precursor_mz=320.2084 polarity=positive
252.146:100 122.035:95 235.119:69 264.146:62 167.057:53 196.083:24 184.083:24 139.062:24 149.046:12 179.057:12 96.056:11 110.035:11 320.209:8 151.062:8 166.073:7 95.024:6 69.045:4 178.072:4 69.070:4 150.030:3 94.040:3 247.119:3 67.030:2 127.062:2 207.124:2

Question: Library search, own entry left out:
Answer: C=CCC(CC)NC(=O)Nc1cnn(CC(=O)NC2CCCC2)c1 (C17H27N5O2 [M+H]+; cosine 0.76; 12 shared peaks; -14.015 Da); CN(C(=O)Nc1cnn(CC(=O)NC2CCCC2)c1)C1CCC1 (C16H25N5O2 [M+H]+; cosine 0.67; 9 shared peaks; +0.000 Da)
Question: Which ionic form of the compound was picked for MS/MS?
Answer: [M+H]+
Question: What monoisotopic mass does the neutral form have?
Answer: 319.2008
Question: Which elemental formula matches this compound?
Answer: C16H25N5O2
Question: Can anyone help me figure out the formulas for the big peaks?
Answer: 264.146 C12H18N5O2+; 252.146 C11H18N5O2+; 235.119 C11H15N4O2+; 196.083 C7H10N5O2+; 184.083 C6H10N5O2+; 167.057 C6H7N4O2+; 139.062 C5H7N4O+; 122.035 C5H4N3O+
Question: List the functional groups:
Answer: amide, urea, pyrazole, prenyl
Question: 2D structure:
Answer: CC(C)=CCNC(=O)Nc1cnn(CC(=O)NC2CCCC2)c1
Question: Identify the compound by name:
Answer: N-cyclopentyl-2-(4-{[(3-methylbut-2-en-1-yl)carbamoyl]amino}-1H-pyrazol-1-yl)acetamide
Question: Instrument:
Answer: Bruker timsTOF Pro 2
Question: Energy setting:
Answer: stepped 20/40/60 eV
Question: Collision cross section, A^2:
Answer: 193.2
